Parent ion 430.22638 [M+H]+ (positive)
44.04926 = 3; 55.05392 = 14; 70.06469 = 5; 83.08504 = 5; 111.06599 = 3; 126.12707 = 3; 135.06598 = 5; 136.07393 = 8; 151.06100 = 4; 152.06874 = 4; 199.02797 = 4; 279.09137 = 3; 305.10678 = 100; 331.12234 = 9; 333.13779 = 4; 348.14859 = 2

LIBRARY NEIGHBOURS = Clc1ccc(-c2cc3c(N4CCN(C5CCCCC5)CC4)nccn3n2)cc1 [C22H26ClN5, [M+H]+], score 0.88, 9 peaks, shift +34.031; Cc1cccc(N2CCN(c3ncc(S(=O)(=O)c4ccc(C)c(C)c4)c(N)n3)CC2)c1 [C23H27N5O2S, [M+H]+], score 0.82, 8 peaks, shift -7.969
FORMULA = C22H31N5O2S
FRAGMENTS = 331.12234 C16H19N4O2S+; 305.10678 C14H17N4O2S+; 55.05392 C4H7+
SMILES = Cc1ccc(S(=O)(=O)c2cnc(N3CCN(C4CCCCC4)CC3)nc2N)cc1C
NAME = 2-(4-CYCLOHEXYLPIPERAZIN-1-YL)-5-(3,4-DIMETHYLBENZENESULFONYL)PYRIMIDIN-4-AMINE
INSTRUMENT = Orbitrap ID-X
COLLISION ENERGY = NCE 60%
